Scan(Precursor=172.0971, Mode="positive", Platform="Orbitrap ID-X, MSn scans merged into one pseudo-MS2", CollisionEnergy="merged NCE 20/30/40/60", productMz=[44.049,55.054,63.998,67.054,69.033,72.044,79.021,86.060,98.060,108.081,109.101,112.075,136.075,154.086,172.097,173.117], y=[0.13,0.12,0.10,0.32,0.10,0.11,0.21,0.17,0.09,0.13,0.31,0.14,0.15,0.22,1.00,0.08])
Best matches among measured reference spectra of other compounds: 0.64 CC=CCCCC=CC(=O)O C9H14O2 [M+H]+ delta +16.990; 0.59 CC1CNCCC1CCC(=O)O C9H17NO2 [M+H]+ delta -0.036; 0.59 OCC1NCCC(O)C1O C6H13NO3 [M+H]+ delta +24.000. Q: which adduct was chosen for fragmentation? [M+H-H2O]+. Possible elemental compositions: C8H15NO4 (+1.5 ppm). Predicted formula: C8H15NO4. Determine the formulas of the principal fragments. 154.086 C8H12NO2+; 136.075 C8H10NO+; 112.075 C6H10NO+; 108.081 C7H10N+; 86.060 C4H8NO+; 67.054 C5H7+; 55.054 C4H7+; 44.049 C2H6N+. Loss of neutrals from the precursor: H2O (water) to 154.086, H4O2 (two waters) to 136.075. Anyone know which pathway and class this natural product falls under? Alkaloids > Lysine alkaloids > Indolizidine alkaloids. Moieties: alcohol, tertiary amine, piperidine, pyrrolidine. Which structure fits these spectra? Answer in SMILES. OC1CN2CCC(O)C2C(O)C1O. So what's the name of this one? castanospermine. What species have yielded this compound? Castanospermum australe.
